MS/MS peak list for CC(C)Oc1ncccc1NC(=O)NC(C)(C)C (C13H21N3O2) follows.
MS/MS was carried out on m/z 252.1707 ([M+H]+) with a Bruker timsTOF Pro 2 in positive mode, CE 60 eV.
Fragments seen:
66.034; 3% C4H4N+ | 81.045; 6% C4H5N2+ | 91.030; 10% C5H3N2+ | 93.045; 100% C5H5N2+ | 111.056; 23% C5H7N2O+ | 118.041; 3% C6H4N3+ | 119.025; 7% C6H3N2O+ | 137.035; 3% C6H5N2O2+
